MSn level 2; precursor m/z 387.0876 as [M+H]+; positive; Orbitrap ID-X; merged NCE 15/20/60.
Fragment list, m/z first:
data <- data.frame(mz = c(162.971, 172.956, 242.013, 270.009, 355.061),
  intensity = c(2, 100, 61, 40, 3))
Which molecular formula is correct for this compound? C17H20Cl2N2O4
MS2 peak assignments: 270.009 C12H10Cl2NO2+, 242.013 C11H10Cl2NO+, 172.956 C7H3Cl2O+
Suggested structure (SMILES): COC(=O)C(C)CNC(=O)C1CCCN1C(=O)c1cc(Cl)cc(Cl)c1
